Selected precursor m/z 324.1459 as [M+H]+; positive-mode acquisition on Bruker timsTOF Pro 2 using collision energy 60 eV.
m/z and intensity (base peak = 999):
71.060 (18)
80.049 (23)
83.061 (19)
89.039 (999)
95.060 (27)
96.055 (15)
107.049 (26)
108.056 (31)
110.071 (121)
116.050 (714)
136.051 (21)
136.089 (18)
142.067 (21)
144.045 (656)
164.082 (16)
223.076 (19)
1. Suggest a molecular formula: C17H17N5O2
2. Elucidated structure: Cn1cc(N2CCC(NC(=O)c3cc4ccccc4[nH]3)C2=O)cn1
